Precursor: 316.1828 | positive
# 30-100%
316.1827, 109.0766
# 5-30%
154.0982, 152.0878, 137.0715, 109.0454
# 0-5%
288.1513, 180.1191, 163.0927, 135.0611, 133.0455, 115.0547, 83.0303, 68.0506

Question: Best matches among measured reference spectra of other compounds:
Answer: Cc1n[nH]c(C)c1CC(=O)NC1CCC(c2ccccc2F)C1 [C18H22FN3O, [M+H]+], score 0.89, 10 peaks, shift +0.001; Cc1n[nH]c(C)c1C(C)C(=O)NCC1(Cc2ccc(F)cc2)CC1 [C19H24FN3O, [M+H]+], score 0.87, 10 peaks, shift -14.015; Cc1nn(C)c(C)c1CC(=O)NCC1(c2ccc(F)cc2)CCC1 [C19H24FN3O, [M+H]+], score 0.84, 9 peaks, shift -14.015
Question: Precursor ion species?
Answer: [M+H]+
Question: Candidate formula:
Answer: C18H22FN3O
Question: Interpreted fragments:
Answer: 288.1513 C16H19FN3O+, 154.0982 C7H12N3O+, 152.0878 C9H11FN+, 137.0715 C7H9N2O+, 109.0454 C7H6F+
Question: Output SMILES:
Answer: Cc1n[nH]c(C)c1CC(=O)NC1(Cc2cccc(F)c2)CCC1
Question: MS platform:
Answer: Bruker timsTOF Pro 2
Question: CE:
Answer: stepped 20/40/60 eV
Question: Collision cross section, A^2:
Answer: 173.3
